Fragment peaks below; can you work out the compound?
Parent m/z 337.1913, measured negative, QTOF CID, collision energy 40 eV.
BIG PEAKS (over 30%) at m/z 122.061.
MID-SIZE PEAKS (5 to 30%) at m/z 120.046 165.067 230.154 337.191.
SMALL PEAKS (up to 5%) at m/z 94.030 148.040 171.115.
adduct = [M-H]-
neutral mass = 338.1994
precursor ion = C21H25N2O2-
fragments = 230.154 C15H20NO-; 165.067 C8H9N2O2-; 122.061 C7H8NO-
formula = C21H26N2O2
rdbe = 10
groups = amide, benzene ring, pyridine
smiles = CC1(C)CCc2ccccc2C(NC(=O)CCc2ccc(=O)[nH]c2)C1
name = N-{7,7-dimethyl-6,7,8,9-tetrahydro-5H-benzo[7]annulen-5-yl}-3-(6-oxo-1,6-dihydropyridin-3-yl)propanamide
